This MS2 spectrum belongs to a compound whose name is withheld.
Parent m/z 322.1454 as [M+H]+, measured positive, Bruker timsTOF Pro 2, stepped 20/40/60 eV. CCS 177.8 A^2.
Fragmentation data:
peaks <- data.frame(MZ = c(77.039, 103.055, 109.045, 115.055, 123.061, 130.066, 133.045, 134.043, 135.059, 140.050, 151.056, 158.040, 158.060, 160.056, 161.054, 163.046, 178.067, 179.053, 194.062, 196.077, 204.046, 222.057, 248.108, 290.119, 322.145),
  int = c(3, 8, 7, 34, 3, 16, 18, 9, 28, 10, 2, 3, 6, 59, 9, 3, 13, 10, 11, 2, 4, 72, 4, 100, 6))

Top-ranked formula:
C17H20FNO4
Proposed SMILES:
COC1(CC(=O)N2CCc3cc(F)c(C(=O)O)cc3C2)CCC1
